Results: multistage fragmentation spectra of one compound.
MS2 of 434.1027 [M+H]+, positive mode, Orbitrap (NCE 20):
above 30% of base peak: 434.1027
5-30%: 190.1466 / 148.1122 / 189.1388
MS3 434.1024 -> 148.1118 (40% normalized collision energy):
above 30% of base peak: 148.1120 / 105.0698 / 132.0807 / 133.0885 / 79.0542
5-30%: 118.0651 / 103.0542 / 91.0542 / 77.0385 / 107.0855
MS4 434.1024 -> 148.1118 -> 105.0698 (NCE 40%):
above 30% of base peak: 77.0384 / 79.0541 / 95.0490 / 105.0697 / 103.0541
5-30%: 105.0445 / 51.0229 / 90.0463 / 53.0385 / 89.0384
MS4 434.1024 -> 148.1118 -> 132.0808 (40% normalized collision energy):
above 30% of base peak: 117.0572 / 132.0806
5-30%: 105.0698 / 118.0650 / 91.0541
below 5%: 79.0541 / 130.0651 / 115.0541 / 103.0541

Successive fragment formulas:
C20H24N3O2S3+ -(C10H10N2O2S3)-> C10H14N+ -(C2H5N)-> C8H9+
C20H24N3O2S3+ -(C10H10N2O2S3)-> C10H14N+ -(CH4)-> C9H10N+
Question: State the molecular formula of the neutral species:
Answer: C20H23N3O2S3
Question: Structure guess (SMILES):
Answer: Cc1csc(-c2csc(S(=O)(=O)N3CCN(c4cccc(C)c4C)CC3)c2)n1
Question: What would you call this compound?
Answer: 1-(2,3-DIMETHYLPHENYL)-4-{[4-(4-METHYL-1,3-THIAZOL-2-YL)THIOPHEN-2-YL]SULFONYL}PIPERAZINE
